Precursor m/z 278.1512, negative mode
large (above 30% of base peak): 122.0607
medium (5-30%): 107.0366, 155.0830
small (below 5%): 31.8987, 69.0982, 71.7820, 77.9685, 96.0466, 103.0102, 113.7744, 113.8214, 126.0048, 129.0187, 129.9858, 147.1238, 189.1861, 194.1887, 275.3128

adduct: [M-H]-
formula: C14H21N3O3
fragments: 155.0830 C7H11N2O2-; 122.0607 C7H8NO-; 107.0366 C6H5NO-
groups: amide, methoxy, tertiary amine, benzene ring
smiles: COc1cccc(NC(=O)CN(CC(N)=O)C(C)C)c1
instrument: Bruker timsTOF Pro 2
collision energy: stepped 20/40/60 eV
ccs: 178.1
